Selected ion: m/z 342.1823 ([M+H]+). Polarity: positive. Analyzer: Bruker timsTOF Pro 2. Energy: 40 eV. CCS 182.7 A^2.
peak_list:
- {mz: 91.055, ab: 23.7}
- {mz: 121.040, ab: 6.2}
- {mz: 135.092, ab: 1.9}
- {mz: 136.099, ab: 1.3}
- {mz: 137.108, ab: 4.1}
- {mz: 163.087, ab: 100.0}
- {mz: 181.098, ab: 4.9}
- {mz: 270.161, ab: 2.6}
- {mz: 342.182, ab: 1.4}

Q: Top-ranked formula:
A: C19H23N3O3
Q: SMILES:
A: C1Cn2ncc(C(=O)N(Cc3ccccc3)C(C)C(=O)O)c2CC1C
